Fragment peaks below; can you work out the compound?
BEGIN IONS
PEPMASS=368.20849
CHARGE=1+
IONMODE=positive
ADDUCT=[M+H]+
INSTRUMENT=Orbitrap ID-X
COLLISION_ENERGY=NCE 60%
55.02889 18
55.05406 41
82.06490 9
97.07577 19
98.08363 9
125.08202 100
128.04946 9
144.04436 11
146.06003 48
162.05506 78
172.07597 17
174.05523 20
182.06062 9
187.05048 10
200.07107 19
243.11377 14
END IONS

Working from [M+H]+: M = 368.20849 - 1.0073 = 367.2012 Da.
At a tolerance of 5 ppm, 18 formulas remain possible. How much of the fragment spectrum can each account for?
C12H27ClFN9O +0.3 ppm, 80%
C20H25N5O2 +1.1 ppm, 100%
C14H31Cl2N7 -1.6 ppm, 66%
C17H26FN5O3 -2.1 ppm, 91%
C15H26ClN9 +3.4 ppm, 88%
Note: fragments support C20H25N5O2 best. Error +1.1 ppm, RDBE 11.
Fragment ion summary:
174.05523 C10H8NO2+, loss of C10H18N4
162.05506 C9H8NO2+, loss of C11H18N4
146.06003 C9H8NO+, loss of C11H18N4O
125.08202 C5H9N4+, loss of C15H17NO2
55.05406 C4H7+, loss of C16H19N5O2
Rough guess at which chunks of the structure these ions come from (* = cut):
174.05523 *COc1ccc2[nH]c(=O)ccc2c1
162.05506 *Oc1ccc2[nH]c(=O)ccc2c1
146.06003 *c1ccc2[nH]c(=O)ccc2c1
125.08202 *CCCCc1nnnn1*
This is 3,4-Dehydro Cilostazol (C20H25N5O2): O=c1ccc2cc(OCCCCc3nnnn3C3CCCCC3)ccc2[nH]1
Chemical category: Quinolines and derivatives / Quinolones and derivatives
